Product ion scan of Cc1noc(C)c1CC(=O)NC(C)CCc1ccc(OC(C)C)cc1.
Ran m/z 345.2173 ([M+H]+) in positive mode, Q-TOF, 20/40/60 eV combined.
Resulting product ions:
68.050  4; 77.039  7; 107.050  100; 110.060  17; 113.072  2; 138.056  2; 149.097  13; 155.082  18; 166.123  3; 303.171  68; 345.218  20
